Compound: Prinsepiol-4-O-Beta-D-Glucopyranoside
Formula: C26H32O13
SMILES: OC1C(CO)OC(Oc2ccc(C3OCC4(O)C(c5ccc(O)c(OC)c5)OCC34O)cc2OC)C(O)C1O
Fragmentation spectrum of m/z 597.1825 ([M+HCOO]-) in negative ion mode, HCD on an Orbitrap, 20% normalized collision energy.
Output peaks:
163.040:31 177.055:24 193.050:198 194.058:27 195.066:863 209.045:21 211.060:39 265.147:25 389.122:999
